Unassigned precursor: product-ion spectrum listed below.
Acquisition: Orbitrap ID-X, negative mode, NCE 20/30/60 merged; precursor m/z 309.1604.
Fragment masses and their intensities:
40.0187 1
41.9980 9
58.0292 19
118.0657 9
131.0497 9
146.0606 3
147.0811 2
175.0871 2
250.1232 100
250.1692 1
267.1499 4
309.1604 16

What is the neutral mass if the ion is [M-H]-? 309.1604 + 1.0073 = 310.1677 Da.
12 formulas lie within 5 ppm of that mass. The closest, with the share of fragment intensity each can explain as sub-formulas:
C9H20F2N8O2 -0.2 ppm, 86%
C11H26N4O4S +0.6 ppm, 83%
C19H22N2O2 -1.5 ppm, 99%
C12H19FN8O +3.5 ppm, 99%
Coverage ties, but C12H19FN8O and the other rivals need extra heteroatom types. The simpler C19H22N2O2 is right (-1.5 ppm; RDBE 10).
With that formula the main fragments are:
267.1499 C17H19N2O-, loss of ketene (C2H2O)
250.1232 C17H16NO-, loss of C2H5NO
146.0606 C9H8NO-, loss of C10H13NO
131.0497 C9H7O-, loss of C10H14N2O
118.0657 C8H8N-, loss of C11H13NO2
58.0292 C2H4NO-, loss of C17H17NO
41.9980 CNO-, loss of C18H21NO; cyanate
The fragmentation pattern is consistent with CC(=O)NC(Cc1ccccc1)C(=O)NC(C)c1ccccc1, formula C19H22N2O2.
